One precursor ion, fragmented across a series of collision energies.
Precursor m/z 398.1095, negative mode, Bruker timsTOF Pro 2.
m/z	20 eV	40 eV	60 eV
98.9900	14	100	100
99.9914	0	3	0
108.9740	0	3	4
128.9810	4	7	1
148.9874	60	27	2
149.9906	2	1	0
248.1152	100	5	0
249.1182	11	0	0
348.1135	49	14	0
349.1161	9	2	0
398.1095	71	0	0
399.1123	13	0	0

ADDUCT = [M-H]-
FRAGMENTS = 348.1135 C15H18N5O3S-; 248.1152 C11H14N5O2-; 148.9874 C5H3F2OS-
FORMULA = C16H19F2N5O3S
SMILES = O=C(Nc1ncn(CC(=O)N2CCCCCC2)n1)c1sccc1OC(F)F
NAME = N-{1-[2-(azepan-1-yl)-2-oxoethyl]-1H-1,2,4-triazol-3-yl}-3-(difluoromethoxy)thiophene-2-carboxamide
